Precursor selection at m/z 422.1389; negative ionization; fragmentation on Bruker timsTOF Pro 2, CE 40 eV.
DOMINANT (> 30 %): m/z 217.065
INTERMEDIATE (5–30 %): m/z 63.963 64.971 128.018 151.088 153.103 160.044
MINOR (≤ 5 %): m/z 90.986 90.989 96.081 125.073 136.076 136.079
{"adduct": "[M+HCOO]-", "formula": "C18H23N3O4S", "fragments": "217.065 C8H13N2O3S-, 160.044 C6H10NO2S-, 153.103 C8H13N2O-, 128.018 C5H6NOS-, 64.971 HO2S-", "smiles": "C1N(C(=O)NC2Cc3ccccc3C2)CC12C(C(=O)NC)CCS2(=O)=O"}
